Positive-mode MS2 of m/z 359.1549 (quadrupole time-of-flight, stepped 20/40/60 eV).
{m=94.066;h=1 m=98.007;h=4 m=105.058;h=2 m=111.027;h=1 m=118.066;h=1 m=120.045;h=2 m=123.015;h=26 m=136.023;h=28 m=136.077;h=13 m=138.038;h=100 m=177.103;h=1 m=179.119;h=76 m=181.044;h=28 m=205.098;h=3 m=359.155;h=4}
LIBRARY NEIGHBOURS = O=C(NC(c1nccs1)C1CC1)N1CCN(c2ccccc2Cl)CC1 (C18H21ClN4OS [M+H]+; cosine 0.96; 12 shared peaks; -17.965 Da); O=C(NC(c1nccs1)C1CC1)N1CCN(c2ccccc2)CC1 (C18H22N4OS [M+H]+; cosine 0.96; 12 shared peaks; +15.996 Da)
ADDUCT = [M+H]+
CANDIDATE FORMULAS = C14H25ClF2N2O4 (+1.5 ppm), C14H30O6S2 (-2.1 ppm), C18H22N4O2S (+3.6 ppm), C10H21F3N8OS (-9.7 ppm); 75 CHNOPSFCl formulas within 10 ppm
FORMULA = C18H22N4O2S
PRECURSOR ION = C18H23N4O2S+
SMILES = O=C(NC(c1nccs1)C1CC1)N1CCN(c2ccccc2O)CC1
